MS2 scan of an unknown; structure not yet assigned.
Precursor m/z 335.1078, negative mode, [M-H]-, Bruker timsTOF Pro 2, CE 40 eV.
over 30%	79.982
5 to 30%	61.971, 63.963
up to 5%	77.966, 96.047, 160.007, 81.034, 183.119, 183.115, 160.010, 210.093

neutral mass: 336.1144
fragments: 79.982 H2NO2S-, 77.966 NO2S-, 63.963 O2S-, 61.971 NOS-
formula: C16H20N2O4S
groups: amide, sulfonamide, benzene ring, furan
smiles: CCc1ccc(CC)c(NC(=O)c2cc(S(N)(=O)=O)c(C)o2)c1
